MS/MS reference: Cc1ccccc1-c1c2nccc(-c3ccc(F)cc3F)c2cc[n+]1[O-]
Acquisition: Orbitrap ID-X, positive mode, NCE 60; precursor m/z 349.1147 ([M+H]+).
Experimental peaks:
(91.054 3) = C7H7+;
(317.088 19) = C20H11F2N2+;
(330.097 4) = C21H12F2N2+;
(331.104 100) = C21H13F2N2+;
(332.111 3) = C21H14F2N2+
